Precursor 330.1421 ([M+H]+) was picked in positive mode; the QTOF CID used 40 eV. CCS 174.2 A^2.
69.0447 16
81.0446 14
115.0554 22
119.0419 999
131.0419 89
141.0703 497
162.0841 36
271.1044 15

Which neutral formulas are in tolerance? C10H24FN5O2S2 (-2.2 ppm), C18H17F2N3O (+2.6 ppm), C9H23N5O6S (-6.3 ppm), C14H24N3O2PS (+6.5 ppm), C17H19N3O4 (-8.3 ppm); 46 CHNOPSFCl formulas within 10 ppm. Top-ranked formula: C18H17F2N3O. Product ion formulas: 162.0841 C6H10F2N3+; 141.0703 C11H9+; 131.0419 C5H5F2N2+; 119.0419 C4H5F2N2+. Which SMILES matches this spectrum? c1cc2ccccc2cc1CC(=O)N(C)Cc1nccn1C(F)F.
